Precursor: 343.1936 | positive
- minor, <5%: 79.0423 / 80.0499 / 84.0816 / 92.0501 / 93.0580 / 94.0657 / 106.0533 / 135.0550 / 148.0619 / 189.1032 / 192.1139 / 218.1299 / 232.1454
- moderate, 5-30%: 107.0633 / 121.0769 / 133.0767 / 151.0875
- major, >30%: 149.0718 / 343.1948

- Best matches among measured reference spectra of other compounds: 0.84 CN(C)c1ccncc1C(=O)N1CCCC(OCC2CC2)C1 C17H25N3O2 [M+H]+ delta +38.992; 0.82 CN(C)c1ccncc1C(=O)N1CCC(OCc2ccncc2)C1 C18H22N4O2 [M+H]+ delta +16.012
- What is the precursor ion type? [M+H]+
- What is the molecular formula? C19H23FN4O
- What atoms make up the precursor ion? C19H24FN4O+
- Key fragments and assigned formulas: 151.0875 C8H11N2O+, 149.0718 C8H9N2O+
- Tentative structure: CN(C)c1ccncc1C(=O)N1CCC(Nc2ccc(F)cc2)CC1
- Instrument: Bruker timsTOF Pro 2
- Which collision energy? 20/40/60 eV combined
- CCS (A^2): 188.7
